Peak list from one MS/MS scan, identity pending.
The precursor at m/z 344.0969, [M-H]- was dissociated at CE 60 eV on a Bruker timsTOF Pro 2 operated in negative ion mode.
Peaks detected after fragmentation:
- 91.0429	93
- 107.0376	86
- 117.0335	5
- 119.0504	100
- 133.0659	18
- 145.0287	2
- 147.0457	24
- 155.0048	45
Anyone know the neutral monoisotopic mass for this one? 345.1035
What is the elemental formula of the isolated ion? C18H18NO4S-
MolecularFormula: C18H19NO4S
Detected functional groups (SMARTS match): amide; sulfone; benzene ring
Compound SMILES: CCS(=O)(=O)c1ccc(NC(=O)C2COc3ccccc3C2)cc1
Compound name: N-[4-(ethanesulfonyl)phenyl]-3,4-dihydro-2H-1-benzopyran-3-carboxamide
